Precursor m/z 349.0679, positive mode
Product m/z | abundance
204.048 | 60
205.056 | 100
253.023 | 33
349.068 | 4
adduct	[M+H]+
neutral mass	348.0602
formula	C16H16N2O3S2
precursor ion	C16H17N2O3S2+
groups	methoxy, benzene ring, thiazole
name	5-({[2-(4-methoxyphenyl)-1,3-thiazol-4-yl]methanesulfinyl}methyl)-3-methyl-1,2-oxazole
smiles	COc1ccc(-c2nc(CS(=O)Cc3cc(C)no3)cs2)cc1
instrument	Bruker timsTOF Pro 2
collision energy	20 eV
ccs	173.5
